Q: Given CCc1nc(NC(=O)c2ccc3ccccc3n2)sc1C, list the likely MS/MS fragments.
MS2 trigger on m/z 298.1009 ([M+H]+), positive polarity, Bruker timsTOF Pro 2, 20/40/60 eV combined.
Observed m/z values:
298.1019;48.8 [C16H16N3OS+] 280.0912;3.0 [C16H14N3S+] 169.0436;2.6 [C7H9N2OS+] 156.0448;3.8 [C10H6NO+] 130.0650;7.4 [C9H8N+] 128.0503;100.0 [C9H6N+] 101.0392;7.8 77.0393;2.6 [C6H5+]
